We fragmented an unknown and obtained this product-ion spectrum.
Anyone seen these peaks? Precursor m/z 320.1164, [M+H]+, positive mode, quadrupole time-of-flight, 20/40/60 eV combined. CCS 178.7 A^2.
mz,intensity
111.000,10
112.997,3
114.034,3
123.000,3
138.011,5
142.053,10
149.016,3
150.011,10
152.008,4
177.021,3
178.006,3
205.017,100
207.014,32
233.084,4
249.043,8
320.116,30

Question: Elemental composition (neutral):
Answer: C16H18ClN3O2
Question: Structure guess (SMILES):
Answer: O1CCN(C(=O)c2cnn(-c3cccc(Cl)c3)c2)CC1(C)C
